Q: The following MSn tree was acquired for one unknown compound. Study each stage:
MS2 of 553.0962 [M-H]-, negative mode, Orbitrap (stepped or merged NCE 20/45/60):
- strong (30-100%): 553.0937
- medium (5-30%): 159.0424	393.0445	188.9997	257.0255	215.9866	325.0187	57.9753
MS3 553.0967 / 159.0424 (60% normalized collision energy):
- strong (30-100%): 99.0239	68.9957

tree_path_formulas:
C27H17F4N4O3S-, minus C19H11FN4O3S gives C8H6F3-
Question: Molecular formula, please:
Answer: C27H18F4N4O3S
Question: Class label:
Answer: Ethers
Question: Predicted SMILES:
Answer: N#Cc1c(Oc2ccc(F)c(NC(=O)Cc3cccc(C(F)(F)F)c3)c2)ccc2nc(NC(=O)C3CC3)sc12
